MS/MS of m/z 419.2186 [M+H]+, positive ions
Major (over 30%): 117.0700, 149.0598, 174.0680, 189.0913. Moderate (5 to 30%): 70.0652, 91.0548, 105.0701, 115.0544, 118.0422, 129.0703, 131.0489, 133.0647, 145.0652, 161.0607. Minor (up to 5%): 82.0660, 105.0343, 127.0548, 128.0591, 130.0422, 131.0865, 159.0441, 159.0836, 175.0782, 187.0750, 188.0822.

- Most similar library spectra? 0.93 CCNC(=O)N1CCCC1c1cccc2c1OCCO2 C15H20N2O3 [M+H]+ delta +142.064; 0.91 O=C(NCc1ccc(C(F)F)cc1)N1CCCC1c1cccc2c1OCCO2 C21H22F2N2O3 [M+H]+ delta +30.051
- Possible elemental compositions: C22H30N2O6 (+2.2 ppm), C20H32F2N2O3S (+2.8 ppm), C21H25F3N6 (+4.9 ppm), C18H26N8O4 (+8.7 ppm), C20H36ClN2O3P (-9.3 ppm); 112 CHNOPSFCl formulas within 10 ppm
- Write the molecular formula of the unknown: C22H30N2O6
- Are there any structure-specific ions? 91.0548 = benzyl/tropylium, 70.0652 = pyrrolinium (proline/pyrrolidine immonium)
- What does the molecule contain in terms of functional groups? amide, carbamate, benzene ring, pyrrolidine
- Suggested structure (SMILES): CC(C)(C)OC(=O)N1CC(OCC(=O)N2CCCC2c2cccc3c2OCCO3)C1
- Common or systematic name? tert-butyl 3-{2-[2-(2,3-dihydro-1,4-benzodioxin-5-yl)pyrrolidin-1-yl]-2-oxoethoxy}azetidine-1-carboxylate
- Instrument: Bruker timsTOF Pro 2
- CE: 60 eV
- CCS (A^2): 201.6
